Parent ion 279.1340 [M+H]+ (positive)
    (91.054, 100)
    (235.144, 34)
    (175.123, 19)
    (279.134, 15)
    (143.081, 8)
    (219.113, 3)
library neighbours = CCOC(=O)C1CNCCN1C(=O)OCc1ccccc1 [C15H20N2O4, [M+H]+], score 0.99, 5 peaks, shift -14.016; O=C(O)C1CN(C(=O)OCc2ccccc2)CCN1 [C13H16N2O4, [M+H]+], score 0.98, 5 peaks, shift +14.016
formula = C14H18N2O4
precursor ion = C14H19N2O4+
fragments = 235.144 C13H19N2O2+; 175.123 C11H15N2+; 91.054 C7H7+
neutral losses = CO2 (carbon dioxide) to 235.144
diagnostic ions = 91.054 = benzyl/tropylium
smiles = COC(=O)C1CNCCN1C(=O)OCc1ccccc1
instrument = Orbitrap ID-X
collision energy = 15% (normalized)
